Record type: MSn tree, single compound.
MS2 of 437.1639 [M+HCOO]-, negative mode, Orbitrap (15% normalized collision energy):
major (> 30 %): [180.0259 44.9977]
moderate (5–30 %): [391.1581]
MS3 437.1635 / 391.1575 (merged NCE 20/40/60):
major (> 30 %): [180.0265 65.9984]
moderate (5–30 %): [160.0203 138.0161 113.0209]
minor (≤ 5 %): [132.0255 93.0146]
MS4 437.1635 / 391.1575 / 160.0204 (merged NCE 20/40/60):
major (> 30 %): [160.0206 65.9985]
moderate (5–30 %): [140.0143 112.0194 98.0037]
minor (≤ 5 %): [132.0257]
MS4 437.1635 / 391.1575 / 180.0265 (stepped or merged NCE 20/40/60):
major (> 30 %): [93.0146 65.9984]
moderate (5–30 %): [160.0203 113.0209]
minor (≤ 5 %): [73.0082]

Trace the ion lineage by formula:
C20H23F2N4O5-, minus CH2O2 gives C19H21F2N4O3-, minus C10H18FN3O2 gives C9H3FNO-
C20H23F2N4O5-, minus CH2O2 gives C19H21F2N4O3-, minus C10H17N3O2 gives C9H4F2NO-
1. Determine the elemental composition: C19H22F2N4O3
2. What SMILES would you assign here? C1CN(C(=O)NCc2cc(-c3ccc(F)cc3F)on2)CCN1C(=O)C(C)C
